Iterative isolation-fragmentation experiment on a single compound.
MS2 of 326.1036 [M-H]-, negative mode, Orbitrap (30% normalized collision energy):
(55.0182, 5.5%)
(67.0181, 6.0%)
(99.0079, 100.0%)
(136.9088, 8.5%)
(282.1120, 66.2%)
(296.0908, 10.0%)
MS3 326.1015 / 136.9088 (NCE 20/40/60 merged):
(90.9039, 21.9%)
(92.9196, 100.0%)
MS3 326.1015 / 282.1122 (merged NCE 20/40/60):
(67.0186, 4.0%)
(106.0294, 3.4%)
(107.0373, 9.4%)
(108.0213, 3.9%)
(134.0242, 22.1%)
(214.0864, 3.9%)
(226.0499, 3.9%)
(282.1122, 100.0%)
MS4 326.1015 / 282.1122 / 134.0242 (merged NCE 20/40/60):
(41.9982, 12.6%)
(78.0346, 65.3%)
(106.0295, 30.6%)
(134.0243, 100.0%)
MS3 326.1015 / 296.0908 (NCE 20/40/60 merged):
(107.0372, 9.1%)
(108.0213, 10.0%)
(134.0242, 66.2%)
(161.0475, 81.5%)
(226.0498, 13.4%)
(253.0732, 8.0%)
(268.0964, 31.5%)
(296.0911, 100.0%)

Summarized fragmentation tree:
C18H16NO5-, minus CO2 gives C17H16NO3-, minus C10H12O gives C7H4NO2-
C18H16NO5-, minus CH2O gives C17H14NO4-
1. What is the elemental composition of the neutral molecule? C18H17NO5
2. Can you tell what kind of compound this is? Diphenylethers
3. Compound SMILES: COc1ccccc1Oc1ccc(N2CC(C(=O)O)CC2=O)cc1
